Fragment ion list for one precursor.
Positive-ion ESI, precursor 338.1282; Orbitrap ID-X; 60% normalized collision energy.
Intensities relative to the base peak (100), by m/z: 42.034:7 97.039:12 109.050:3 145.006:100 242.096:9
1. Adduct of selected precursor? [M+H]+
2. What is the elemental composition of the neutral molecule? C14H19N5O3S
3. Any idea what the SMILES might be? Cn1cc(S(=O)(=O)N2CCC(COc3ncccn3)CC2)cn1
